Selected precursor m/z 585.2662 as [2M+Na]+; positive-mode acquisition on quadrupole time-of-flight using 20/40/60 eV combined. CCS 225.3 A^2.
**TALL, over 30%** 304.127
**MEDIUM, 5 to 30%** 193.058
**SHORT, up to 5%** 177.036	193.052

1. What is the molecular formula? C13H19N3O4
2. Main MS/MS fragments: 304.127 C13H19N3NaO4+
3. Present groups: carboxylic acid; amide; piperidine
4. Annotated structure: Cc1noc(CCCC(=O)N2CCCCC2C(=O)O)n1
